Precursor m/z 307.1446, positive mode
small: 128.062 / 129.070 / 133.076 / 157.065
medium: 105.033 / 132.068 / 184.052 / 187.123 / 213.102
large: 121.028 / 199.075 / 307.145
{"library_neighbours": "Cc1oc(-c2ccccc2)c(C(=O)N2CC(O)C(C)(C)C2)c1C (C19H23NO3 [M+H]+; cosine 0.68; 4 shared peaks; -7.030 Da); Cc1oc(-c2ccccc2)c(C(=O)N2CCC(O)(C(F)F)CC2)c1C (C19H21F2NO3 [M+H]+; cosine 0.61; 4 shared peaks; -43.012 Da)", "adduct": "[M+H]+", "neutral_mass": "306.1368", "candidate_formulas": "C12H18N8S (-0.6 ppm), C11H20ClFN6O (+0.7 ppm), C19H18N2O2 (+1.6 ppm), C11H19F5N2O2 (+2.1 ppm), C17H23O3P (-3.8 ppm); 19 CHNOPSFCl formulas within 5 ppm", "formula": "C19H18N2O2", "smiles": "Nc1ccccc1NC1=C2C(=O)c3ccccc3OC2CCC1", "instrument": "Orbitrap ID-X", "collision_energy": "stepped or merged NCE 20/30/45/60"}
